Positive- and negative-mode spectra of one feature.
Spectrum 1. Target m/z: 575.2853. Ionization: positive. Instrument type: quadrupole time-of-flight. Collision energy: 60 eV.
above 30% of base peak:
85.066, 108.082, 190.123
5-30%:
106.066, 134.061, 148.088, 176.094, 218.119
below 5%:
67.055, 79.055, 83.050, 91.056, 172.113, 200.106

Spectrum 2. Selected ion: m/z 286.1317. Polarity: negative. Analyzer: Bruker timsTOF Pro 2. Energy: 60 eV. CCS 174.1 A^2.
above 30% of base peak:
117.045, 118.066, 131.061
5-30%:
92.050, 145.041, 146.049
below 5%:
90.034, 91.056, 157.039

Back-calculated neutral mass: 287.1390 from 575.2853 as [2M+H]+, 287.1390 from 286.1317 as [M-H]-.
{"formula": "C14H17N5O2", "fragments": "from the [2M+H]+ precursor, 218.119 C13H16NO2+, 190.123 C12H16NO+, 176.094 C8H10N5+, 108.082 C7H10N+, 85.066 C5H9O+", "smiles": "CC1CCC(C(=O)Nc2cccc(Cc3nn[nH]n3)c2)O1"}
